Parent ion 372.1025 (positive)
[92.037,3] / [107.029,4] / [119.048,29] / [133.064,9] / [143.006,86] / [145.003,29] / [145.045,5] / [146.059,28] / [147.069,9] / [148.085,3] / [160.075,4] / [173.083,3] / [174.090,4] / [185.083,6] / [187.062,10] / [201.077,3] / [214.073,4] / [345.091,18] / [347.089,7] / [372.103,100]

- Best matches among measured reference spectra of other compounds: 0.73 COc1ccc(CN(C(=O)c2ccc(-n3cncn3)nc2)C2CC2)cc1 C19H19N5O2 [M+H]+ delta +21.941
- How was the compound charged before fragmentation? [M+H]+
- Monoisotopic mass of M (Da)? 371.0949
- Predicted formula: C18H15ClFN5O
- Annotate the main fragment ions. 187.062 C9H7N4O+, 146.059 C9H8NO+, 143.006 C7H5ClF+
- Hydrogen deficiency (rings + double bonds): 13
- Predicted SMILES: c1c(C(=O)N(Cc2c(F)cccc2Cl)C2CC2)ccnc1-n1cncn1
- MS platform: Bruker timsTOF Pro 2
- Energy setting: 20/40/60 eV combined
- Collision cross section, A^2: 191.4
